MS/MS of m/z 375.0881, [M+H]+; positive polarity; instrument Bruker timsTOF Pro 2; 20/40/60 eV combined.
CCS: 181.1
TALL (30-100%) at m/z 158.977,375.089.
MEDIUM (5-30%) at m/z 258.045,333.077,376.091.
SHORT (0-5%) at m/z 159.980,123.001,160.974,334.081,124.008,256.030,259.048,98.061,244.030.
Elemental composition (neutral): C16H20Cl2N2O4
Structure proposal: Clc1cc(Cl)ccc1CN1CCOC(CN(CC(=O)O)C(C)=O)C1
